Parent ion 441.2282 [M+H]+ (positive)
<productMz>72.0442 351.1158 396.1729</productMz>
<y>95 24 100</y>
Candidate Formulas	C27H28N4O2 (-0.7 ppm), C22H31F3N4S (-2.8 ppm), C14H32F4N6O3S (+3.7 ppm), C21H38F2O3S2 (-4.8 ppm); 62 CHNOPSFCl formulas within 5 ppm
Formula	C27H28N4O2
Fragments	72.0442 C3H6NO+
Groups	amide, tertiary amine, benzene ring, indole
Smiles	CN(C)Cc1cccc(N=C(c2ccccc2)c2c(O)[nH]c3cc(C(=O)N(C)C)ccc23)c1
Instrument	Orbitrap ID-X
Collision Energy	NCE 30
